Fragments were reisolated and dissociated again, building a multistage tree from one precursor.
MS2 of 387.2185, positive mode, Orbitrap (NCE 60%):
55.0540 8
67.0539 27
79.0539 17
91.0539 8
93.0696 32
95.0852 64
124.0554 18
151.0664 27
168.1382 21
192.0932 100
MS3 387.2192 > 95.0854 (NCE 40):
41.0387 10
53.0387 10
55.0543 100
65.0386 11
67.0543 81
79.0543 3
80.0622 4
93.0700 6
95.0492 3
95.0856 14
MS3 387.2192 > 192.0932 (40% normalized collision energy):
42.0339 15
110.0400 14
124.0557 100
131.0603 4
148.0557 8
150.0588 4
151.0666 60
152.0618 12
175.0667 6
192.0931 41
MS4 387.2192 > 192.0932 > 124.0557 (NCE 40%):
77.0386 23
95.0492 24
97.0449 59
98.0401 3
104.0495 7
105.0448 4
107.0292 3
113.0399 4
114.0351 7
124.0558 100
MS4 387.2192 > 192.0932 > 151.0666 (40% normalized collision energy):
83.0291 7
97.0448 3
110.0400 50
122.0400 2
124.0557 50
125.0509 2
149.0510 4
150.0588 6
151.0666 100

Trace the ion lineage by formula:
C21H28FN4O2+ -(C14H17FN4O2)-> C7H11+
C21H28FN4O2+ -(C11H17NO2)-> C10H11FN3+ -(C2H3N)-> C8H8FN2+
By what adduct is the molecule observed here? [M+H]+. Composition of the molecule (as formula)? C21H27FN4O2. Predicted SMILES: O1CCC2(CCCC2NCC(=O)Nc2cc(C)nn2-c2ccc(F)cc2)CC1.
